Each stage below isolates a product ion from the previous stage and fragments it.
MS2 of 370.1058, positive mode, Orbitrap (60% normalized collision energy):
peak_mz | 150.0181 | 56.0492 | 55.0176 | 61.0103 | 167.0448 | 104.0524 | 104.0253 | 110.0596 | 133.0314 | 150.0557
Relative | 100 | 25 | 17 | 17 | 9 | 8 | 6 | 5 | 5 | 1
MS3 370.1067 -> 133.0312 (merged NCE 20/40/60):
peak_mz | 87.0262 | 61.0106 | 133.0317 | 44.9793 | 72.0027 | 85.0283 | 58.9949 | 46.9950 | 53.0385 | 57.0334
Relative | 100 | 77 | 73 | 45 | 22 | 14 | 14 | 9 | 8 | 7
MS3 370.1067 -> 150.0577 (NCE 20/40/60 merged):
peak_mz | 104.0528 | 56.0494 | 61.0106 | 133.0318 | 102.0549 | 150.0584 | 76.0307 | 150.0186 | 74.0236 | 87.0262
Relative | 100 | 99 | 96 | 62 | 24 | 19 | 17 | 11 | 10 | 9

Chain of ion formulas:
C15H20N3O6S+ -(C10H11N3O4)-> C5H9O2S+
C15H20N3O6S+ -(C10H8N2O4)-> C5H12NO2S+
Question: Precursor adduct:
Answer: [M+H]+
Question: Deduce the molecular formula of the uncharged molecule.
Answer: C15H19N3O6S
Question: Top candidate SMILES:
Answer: N(CCC(=O)NC(CCSC)C(=O)O)C(=O)c1ccc([N+](=O)[O-])cc1
